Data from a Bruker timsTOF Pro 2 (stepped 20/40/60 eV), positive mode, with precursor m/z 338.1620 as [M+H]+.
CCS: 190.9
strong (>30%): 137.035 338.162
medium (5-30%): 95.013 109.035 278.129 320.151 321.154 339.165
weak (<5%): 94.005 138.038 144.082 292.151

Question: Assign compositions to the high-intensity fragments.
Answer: 320.151 C18H18N5O+; 137.035 C6H5N2O2+
Question: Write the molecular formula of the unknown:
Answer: C18H19N5O2
Question: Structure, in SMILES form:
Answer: Cc1cc(C)c(-c2cc(NC(=O)c3ccc(=O)n(C)n3)[nH]n2)cc1C
